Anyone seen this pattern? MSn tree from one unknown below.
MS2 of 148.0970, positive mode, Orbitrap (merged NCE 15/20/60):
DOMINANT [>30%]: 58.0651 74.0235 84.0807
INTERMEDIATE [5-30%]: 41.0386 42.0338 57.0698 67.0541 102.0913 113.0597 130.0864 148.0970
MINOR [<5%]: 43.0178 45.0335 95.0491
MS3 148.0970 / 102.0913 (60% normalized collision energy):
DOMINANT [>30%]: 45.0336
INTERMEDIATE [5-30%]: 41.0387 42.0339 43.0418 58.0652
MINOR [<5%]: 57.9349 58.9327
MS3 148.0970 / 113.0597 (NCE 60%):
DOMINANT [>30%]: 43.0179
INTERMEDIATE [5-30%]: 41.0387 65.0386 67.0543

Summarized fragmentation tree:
C6H14NO3+, minus CH2O2 gives C5H12NO+
C6H14NO3+, minus H5NO gives C6H9O2+
adduct	[M+H]+
formula	C6H13NO3
class	Organic acids and derivatives > Carboxylic acids and derivatives > Amino acids, peptides, and analogues
np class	Amino acids and Peptides > Small peptides > Aminoacids
name	Hydroxyisoleucine
smiles	CC(O)C(C)C(N)C(=O)O
reported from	Trigonella foenum-graecum
